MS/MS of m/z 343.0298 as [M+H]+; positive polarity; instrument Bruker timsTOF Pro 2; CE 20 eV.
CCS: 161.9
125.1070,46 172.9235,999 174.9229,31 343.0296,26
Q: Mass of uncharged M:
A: 342.0215
Q: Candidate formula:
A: C13H15BrN2O4
Q: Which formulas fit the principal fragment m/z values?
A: 172.9235 C5H2BrO2+, 125.1070 C7H13N2+
Q: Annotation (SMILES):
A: o1ccc(C(=O)N(CCC)C2CC(=O)N(C)C2=O)c1Br
